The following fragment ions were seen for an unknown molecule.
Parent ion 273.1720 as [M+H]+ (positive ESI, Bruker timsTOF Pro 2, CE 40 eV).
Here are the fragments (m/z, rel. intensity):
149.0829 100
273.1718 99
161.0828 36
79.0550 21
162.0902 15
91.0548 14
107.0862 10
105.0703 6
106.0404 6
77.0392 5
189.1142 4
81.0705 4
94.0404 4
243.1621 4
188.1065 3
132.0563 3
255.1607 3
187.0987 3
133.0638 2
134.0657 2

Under [M+H]+, neutral M equals 273.1720 - 1.0073 = 272.1647 Da.
Filtering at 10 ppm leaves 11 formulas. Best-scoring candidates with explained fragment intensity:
C13H25N2O2P -2.4 ppm, 71%
C15H20N4O +3.7 ppm, 99%
C14H24O5 +8.6 ppm, 42%
C8H17FN10 +9.4 ppm, 80%
m/z 243.1621 fits C15H20N4O (as C14H19N4+) and rules out C8H17FN10.
Consensus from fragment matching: C15H20N4O (+3.7 ppm error, RDBE 8).
Fragment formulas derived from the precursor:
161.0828 C8H9N4+, loss of C7H12O
149.0829 C7H9N4+, loss of C8H12O
107.0862 C8H11+, loss of C7H10N4O
106.0404 C5H4N3+, loss of C10H17NO
105.0703 C8H9+, loss of C7H12N4O
91.0548 C7H7+, loss of C8H14N4O
79.0550 C6H7+, loss of C9H14N4O
For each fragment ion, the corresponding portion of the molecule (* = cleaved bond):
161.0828 *CN(*)c1cc(C#N)nc(CC)n1
149.0829 *N(*)c1cc(C#N)nc(CC)n1
106.0404 *c1cc(C#N)nc(*)n1
The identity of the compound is CCc1nc(C#N)cc(N2CC3CCC2C(CO)C3)n1, formula C15H20N4O.
